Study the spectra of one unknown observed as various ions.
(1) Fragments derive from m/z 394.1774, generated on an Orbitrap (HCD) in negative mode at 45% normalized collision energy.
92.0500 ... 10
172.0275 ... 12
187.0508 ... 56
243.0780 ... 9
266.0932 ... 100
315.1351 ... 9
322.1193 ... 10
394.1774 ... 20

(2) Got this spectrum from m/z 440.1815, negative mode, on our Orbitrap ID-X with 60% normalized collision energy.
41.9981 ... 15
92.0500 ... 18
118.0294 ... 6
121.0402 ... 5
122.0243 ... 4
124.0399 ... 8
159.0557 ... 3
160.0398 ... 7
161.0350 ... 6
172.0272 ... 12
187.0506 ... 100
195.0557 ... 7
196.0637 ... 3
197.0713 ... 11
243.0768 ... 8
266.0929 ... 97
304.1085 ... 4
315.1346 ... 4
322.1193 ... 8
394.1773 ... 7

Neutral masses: 395.1847 from 394.1774 as [M-H]-, 395.1833 from 440.1815 as [M+HCOO]-.
Formula	C22H25N3O4
Fragments	from the [M+HCOO]- precursor, 266.0929 C15H12N3O2-, 187.0506 C10H7N2O2-, 172.0272 C9H4N2O2-, 92.0500 C6H6N-, 41.9981 CNO-
Smiles	O(CC)C1CC(NC(=O)c2cccc(NC(=O)c3cccnc3)c2)C12CCCO2
